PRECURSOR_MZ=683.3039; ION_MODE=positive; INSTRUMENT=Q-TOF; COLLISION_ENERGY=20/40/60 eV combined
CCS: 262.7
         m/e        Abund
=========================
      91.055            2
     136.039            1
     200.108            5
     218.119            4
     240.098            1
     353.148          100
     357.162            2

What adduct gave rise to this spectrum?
[2M+Na]+
Identify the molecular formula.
C18H22N2O4
Annotated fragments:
353.148 C18H22N2NaO4+; 218.119 C13H16NO2+; 200.108 C13H14NO+
Canonical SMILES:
c1(COC)cc(C(=O)N2CCCC2(CO)Cc2ccccc2)no1
